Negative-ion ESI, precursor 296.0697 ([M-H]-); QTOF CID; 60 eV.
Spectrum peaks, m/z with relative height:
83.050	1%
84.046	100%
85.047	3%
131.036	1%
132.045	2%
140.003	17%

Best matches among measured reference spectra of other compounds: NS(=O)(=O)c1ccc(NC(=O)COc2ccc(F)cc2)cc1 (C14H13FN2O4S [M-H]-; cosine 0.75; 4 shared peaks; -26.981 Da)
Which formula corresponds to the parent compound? C14H16ClNO4
Which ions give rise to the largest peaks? 140.003 C7H5ClO-; 84.046 C4H6NO-
Substructure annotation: carboxylic acid; amide; methoxy; benzene ring; aryl chloride
Translate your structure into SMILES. COc1ccc(CCNC(=O)C2(C(=O)O)CC2)c(Cl)c1
